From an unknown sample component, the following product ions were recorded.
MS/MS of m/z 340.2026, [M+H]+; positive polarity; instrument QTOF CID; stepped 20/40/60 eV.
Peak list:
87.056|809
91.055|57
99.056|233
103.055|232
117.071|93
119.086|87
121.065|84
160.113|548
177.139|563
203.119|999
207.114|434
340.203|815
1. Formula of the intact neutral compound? C20H25N3O2
2. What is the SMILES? O=C(NCCN1CCc2ccccc2C1)NC(CO)c1ccccc1
